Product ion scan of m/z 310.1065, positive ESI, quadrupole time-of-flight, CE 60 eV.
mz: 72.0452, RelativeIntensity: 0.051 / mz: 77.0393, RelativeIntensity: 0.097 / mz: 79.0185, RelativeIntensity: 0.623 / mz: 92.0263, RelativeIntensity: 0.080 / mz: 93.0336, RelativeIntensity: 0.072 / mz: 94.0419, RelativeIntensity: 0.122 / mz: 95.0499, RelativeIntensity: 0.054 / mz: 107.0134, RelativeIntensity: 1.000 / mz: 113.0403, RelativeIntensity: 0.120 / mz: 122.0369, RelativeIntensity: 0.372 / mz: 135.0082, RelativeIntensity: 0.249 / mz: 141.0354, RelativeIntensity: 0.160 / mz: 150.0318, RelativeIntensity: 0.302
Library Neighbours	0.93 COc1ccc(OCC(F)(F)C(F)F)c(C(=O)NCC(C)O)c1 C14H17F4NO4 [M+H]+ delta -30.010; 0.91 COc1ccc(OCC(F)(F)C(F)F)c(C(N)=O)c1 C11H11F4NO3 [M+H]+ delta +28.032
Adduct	[M+H]+
Candidate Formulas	C13H15F4NO3 (+1.4 ppm), C16H17F2NOS (-2.2 ppm), C14H19N3OS2 (+7.3 ppm); 46 CHNOPSFCl formulas within 10 ppm
Formula	C13H15F4NO3
Fragments	93.0336 C6H5O+; 72.0452 C3H6NO+
Smiles	c1c(OC)ccc(OCC(F)(F)C(F)F)c1C(=O)N(C)C
